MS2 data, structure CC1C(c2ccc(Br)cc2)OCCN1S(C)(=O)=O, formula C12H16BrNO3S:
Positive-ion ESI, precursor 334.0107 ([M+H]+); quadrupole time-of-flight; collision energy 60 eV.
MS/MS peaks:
91.0536:160 115.0546:150 116.0623:281 128.0620:69 130.0648:88 131.0746:21 143.0727:26 144.0810:999
